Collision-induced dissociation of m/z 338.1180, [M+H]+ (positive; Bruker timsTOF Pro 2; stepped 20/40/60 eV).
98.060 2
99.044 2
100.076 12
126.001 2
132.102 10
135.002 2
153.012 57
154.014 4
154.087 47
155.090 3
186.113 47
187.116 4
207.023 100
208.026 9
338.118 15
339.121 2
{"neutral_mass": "337.1096", "formula": "C15H19N3O4S", "groups": "amide; methoxy; morpholine; thiophene; pyrimidine", "smiles": "COCC1COCCN1C(=O)CCn1cnc2sccc2c1=O"}
